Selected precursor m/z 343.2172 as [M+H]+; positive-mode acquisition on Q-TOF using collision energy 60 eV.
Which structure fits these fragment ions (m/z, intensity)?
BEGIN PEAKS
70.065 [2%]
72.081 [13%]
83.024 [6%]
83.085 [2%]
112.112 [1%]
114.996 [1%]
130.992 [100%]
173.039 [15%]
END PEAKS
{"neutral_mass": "342.2089", "precursor_ion": "C16H31N4O2S+", "fragments": "130.992 C3H3N2O2S+; 72.081 C4H10N+", "formula": "C16H30N4O2S", "rdbe": "4", "groups": "tertiary amine, sulfonamide, pyrazole", "smiles": "CC(C)n1cc(S(=O)(=O)N(CCN(C)C)C2CCCCC2)cn1", "name": "N-cyclohexyl-N-[2-(dimethylamino)ethyl]-1-(propan-2-yl)-1H-pyrazole-4-sulfonamide"}
